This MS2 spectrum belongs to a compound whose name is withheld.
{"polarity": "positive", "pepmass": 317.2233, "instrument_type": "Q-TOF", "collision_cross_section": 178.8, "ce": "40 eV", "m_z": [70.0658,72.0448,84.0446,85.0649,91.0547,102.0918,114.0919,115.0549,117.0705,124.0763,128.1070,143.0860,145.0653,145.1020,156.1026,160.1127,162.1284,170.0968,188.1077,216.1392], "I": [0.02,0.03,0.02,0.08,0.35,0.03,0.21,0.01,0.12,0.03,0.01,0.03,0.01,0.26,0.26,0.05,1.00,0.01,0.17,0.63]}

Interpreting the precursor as [M+H]+ gives M = 317.2233 - 1.0073, i.e. 316.2160 Da.
With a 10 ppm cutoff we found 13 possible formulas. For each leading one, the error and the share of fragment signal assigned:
C12H28N8S +0.8 ppm, 41%
C19H28N2O2 +3.0 ppm, 99%
C9H26F2N8O2 +4.3 ppm, 57%
C12H25FN8O +7.9 ppm, 71%
Result: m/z 156.1026 explained (C8H14NO2+, C19H28N2O2); not explained (C12H25FN8O).
Given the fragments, C19H28N2O2 is the most plausible formula (+3.0 ppm; RDBE 7).
Explaining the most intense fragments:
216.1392 C14H18NO+, loss of C5H11NO
188.1077 C12H14NO+, loss of C7H15NO
162.1284 C11H16N+, loss of C8H13NO2
156.1026 C8H14NO2+, loss of C11H15N
145.1020 C11H13+, loss of C8H16N2O2
117.0705 C9H9+, loss of C10H20N2O2
114.0919 C6H12NO+, loss of C13H17NO
91.0547 C7H7+, loss of C12H22N2O2; benzyl/tropylium
85.0649 C5H9O+, loss of C14H20N2O
Assign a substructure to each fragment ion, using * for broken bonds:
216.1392 *CCC(=O)N1CCCC1Cc1ccccc1
188.1077 *C(=O)N1CCCC1Cc1ccccc1
162.1284 *N1CCCC1Cc1ccccc1
156.1026 *C(=O)CCNC(=O)C(C)(C)C
Final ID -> CC(C)(C)C(=O)NCCC(=O)N1CCCC1Cc1ccccc1 | C19H28N2O2
